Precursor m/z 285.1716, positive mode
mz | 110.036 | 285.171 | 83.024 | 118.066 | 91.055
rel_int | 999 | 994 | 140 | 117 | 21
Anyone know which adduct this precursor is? [M+H]+
Formula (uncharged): C16H20N4O
Annotate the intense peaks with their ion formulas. 118.066 C8H8N+; 110.036 C4H4N3O+
Proposed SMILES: Cn1ncc(C(=O)N2CC(C(C)(C)C)c3ccccc32)n1
Instrument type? Bruker timsTOF Pro 2
Which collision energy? stepped 20/40/60 eV
Collision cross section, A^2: 164.3
